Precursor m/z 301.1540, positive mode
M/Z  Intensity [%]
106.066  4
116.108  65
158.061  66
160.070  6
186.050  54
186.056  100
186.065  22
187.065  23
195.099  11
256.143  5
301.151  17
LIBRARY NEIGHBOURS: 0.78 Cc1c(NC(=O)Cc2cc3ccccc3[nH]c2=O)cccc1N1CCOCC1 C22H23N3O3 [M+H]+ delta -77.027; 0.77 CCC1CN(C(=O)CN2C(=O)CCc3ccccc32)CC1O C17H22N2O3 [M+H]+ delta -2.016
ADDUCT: [M+H]+
CANDIDATE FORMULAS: C15H22F2N2S (-1.5 ppm), C17H20N2O3 (-2.2 ppm), C10H17FN8O2 (+2.9 ppm), C9H22ClFN6O2 (-3.2 ppm), C15H19F3N2O (+5.9 ppm); 30 CHNOPSFCl formulas within 10 ppm
FORMULA: C17H20N2O3
FRAGMENTS: 187.065 C11H9NO2+; 186.056 C11H8NO2+; 158.061 C10H8NO+; 116.108 C6H14NO+; 106.066 C7H8N+
SMILES: c1(=O)[nH]c2ccccc2cc1CC(=O)N(C)CC1CC(O)C1
INSTRUMENT: Bruker timsTOF Pro 2
COLLISION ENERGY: 20 eV
CCS: 172.5
